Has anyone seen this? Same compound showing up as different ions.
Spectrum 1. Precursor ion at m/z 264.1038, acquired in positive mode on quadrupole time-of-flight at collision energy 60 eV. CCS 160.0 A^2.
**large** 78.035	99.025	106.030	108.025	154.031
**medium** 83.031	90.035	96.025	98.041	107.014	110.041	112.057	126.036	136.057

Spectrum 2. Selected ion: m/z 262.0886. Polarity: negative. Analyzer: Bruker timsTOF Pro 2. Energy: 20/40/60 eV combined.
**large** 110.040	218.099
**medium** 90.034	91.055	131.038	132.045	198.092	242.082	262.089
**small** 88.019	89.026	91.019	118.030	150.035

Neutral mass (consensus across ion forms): 263.0965 from 264.1038 as [M+H]+, 263.0959 from 262.0886 as [M-H]-
1. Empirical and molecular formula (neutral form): C14H14FNO3
2. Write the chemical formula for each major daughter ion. from the [M+H]+ precursor, 154.031 C7H5FNO2+; 136.057 C8H7FN+; 126.036 C6H5FNO+; 110.041 C6H5FN+; 108.025 C6H3FN+
3. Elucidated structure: O=C(CC1C=CCC1)Nc1cc(C(=O)O)ccc1F
4. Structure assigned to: 3-[2-(cyclopent-2-en-1-yl)acetamido]-4-fluorobenzoic acid
